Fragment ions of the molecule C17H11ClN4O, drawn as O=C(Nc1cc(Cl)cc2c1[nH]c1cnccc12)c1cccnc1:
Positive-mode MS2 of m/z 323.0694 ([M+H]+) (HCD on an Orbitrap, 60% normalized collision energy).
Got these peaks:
201.0216 (100, C11H6ClN2+), 166.0527 (90, C11H6N2+), 219.0323 (65), 217.0404 (31), 305.0593 (30, C17H10ClN4+), 78.0338 (16, C5H4N+), 106.0287 (15, C6H4NO+), 174.0108 (11), 227.0248 (7), 228.0326 (3, C12H7ClN3+), 165.0449 (3, C11H5N2+), 140.0496 (2)
